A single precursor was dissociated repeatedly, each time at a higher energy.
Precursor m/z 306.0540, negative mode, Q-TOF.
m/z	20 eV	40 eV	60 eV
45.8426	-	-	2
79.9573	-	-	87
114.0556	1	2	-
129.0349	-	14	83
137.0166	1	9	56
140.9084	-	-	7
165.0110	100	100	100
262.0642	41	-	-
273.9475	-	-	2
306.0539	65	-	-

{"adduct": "[M-H]-", "fragments": "262.0642 C14H13ClNO2-; 165.0110 C9H6ClO-; 137.0166 C8H6Cl-; 129.0349 C9H5O-", "formula": "C15H14ClNO4", "smiles": "Clc1ccc2c(c1)C=C(C(=O)N1CCC(C(=O)O)C1)CO2"}
